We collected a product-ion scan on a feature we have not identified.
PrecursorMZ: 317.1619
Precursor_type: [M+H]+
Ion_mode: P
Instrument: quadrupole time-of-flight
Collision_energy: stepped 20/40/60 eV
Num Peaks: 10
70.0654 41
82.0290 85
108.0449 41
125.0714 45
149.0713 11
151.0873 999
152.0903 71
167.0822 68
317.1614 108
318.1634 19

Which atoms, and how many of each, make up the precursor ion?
C16H21N4O3+
Key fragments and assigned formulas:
167.0822 C8H11N2O2+; 151.0873 C8H11N2O+; 125.0714 C6H9N2O+; 108.0449 C6H6NO+; 82.0290 C4H4NO+; 70.0654 C4H8N+
Interpret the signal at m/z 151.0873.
C8H11N2O+
What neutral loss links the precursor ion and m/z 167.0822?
C8H10N2O
Which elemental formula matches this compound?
C16H20N4O3
Functional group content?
amide, tertiary amine, pyridine, pyrrolidine
What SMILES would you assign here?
CC(=O)NCc1cc(OC2CCN(Cc3cocn3)C2)ccn1
Any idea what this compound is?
N-{[4-({1-[(1,3-oxazol-4-yl)methyl]pyrrolidin-3-yl}oxy)pyridin-2-yl]methyl}acetamide
